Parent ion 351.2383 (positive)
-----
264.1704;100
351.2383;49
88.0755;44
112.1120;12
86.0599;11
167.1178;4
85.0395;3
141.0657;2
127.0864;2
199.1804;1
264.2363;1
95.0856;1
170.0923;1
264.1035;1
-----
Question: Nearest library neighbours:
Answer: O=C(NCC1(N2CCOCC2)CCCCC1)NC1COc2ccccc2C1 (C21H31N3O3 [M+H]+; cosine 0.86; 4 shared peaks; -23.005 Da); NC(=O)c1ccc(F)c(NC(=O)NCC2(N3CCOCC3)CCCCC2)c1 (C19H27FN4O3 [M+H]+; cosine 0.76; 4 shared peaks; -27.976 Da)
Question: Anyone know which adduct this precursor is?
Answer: [M+H]+
Question: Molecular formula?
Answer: C18H30N4O3
Question: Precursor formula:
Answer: C18H31N4O3+
Question: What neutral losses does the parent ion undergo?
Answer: C4H9NO (morpholine) to 264.1704
Question: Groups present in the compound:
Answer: tertiary amine; urea; morpholine
Question: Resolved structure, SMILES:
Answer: c1(C)noc(CC)c1NC(=O)NCC1(N2CCOCC2)CCCCC1
Question: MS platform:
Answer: Orbitrap ID-X
Question: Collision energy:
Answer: 20% (normalized)
